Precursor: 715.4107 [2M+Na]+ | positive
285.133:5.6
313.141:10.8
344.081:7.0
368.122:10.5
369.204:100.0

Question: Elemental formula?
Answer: C17H26N6O2
Question: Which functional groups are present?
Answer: amide, methoxy, pyrazole
Question: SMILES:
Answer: COCCn1cc2c(n1)C(NC(=O)c1cn(C(C)(C)C)nn1)CCC2
Question: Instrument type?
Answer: Bruker timsTOF Pro 2
Question: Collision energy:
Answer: stepped 20/40/60 eV
Question: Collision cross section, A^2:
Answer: 249.3
